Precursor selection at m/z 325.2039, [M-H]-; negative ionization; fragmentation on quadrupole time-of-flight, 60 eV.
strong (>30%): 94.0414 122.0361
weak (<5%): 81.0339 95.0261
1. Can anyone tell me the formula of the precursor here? C19H25N4O-
2. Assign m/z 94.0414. C4H4N3-
3. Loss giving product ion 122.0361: C14H21N
4. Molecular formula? C19H26N4O
5. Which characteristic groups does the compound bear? amide, benzene ring
6. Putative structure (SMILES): O=C(CCc1nnc[nH]1)NCC1(c2ccccc2)CCCCCC1
7. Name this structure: N-[(1-phenylcycloheptyl)methyl]-3-(4H-1,2,4-triazol-3-yl)propanamide
